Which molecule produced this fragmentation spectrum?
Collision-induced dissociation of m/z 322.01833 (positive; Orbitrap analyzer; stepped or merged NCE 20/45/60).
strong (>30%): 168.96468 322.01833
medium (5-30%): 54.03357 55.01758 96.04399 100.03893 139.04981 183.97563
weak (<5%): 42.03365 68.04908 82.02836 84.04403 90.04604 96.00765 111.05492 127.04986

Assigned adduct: [M+H]+. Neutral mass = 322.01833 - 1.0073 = 321.0111 Da.
Elemental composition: C13H12BrN3O2, -0.7 ppm, RDBE 9.
Going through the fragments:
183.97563 C7H7BrN+, loss of C6H6N2O2
168.96468 C7H6Br+, loss of C6H7N3O2
139.04981 C6H7N2O2+, loss of C7H6BrN
90.04604 C7H6+, loss of C6H7BrN3O2
Fragment-to-structure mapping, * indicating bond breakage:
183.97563 *NCc1cccc(Br)c1
168.96468 *Cc1cccc(Br)c1
139.04981 *C(=O)c1cnc(OC)nc1
90.04604 *Cc1cccc(*)c1
The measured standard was N-[(3-BROMOPHENYL)METHYL]-2-METHOXYPYRIMIDINE-5-CARBOXAMIDE (C13H12BrN3O2), SMILES COc1ncc(C(=O)NCc2cccc(Br)c2)cn1.
